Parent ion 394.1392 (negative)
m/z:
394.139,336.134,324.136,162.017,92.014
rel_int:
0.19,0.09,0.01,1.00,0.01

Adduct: [M-H]-
Neutral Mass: 395.1457
Formula: C19H20F3N3O3
Smiles: CCN(CC)C(=O)c1ccc(NC(=O)COc2cccc(C(F)(F)F)n2)cc1
Instrument: Bruker timsTOF Pro 2
Collision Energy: 20/40/60 eV combined
Ccs: 200.4
